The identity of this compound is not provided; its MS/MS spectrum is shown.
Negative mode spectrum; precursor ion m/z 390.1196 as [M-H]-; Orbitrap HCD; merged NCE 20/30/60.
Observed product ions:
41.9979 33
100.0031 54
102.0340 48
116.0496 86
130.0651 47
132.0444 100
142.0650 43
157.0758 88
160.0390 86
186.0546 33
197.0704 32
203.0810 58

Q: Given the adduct [M-H]-, what is the neutral mass? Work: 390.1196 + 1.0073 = 391.1269 Da.
Tolerance 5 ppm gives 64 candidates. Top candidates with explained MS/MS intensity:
C15H17F4N5O3 +0.3 ppm, 100%
C14H18N9O3P -0.4 ppm, 100%
C16H21F3N3O3P -1.0 ppm, 100%
C20H17N5O4 -3.0 ppm, 100%
Candidate C20H17N5O4 preferred (-3.0 ppm, RDBE 15); candidates such as C15H17F4N5O3 achieve the same coverage only with more heteroatom kinds.
Major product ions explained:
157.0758 C10H9N2-, loss of C10H7N3O4
142.0650 C10H8N-, loss of C10H8N4O4
130.0651 C9H8N-, loss of C11H8N4O4
116.0496 C8H6N-, loss of C12H10N4O4
100.0031 C3H2NO3-, loss of C17H14N4O
Candidate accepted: O=C(Cn1nnc2ccccc2c1=O)NC(Cc1c[nH]c2ccccc12)C(=O)O, C20H17N5O4.
